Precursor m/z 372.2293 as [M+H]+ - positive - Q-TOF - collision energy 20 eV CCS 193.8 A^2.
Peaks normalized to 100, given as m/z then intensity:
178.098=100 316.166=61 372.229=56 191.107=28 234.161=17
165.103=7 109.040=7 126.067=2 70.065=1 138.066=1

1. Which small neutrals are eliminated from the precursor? C4H8 (butene) to 316.166
2. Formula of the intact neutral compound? C21H29N3O3
3. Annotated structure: COc1ccc(C2CCCN2C(=O)c2cc(C)n(C(C)(C)C)n2)cc1OC
